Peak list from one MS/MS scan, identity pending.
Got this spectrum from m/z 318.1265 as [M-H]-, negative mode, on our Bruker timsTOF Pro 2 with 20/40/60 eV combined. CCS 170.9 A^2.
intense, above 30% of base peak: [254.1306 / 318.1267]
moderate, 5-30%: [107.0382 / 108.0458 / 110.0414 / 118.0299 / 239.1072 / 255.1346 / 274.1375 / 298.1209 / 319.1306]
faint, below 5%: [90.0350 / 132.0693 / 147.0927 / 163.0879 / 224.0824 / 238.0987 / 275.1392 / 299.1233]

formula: C16H18FN3O3
groups: carboxylic acid, amide, benzene ring, pyrazole, aryl fluoride
smiles: Cc1nn(C)c(C)c1C(C)C(=O)Nc1cc(C(=O)O)ccc1F
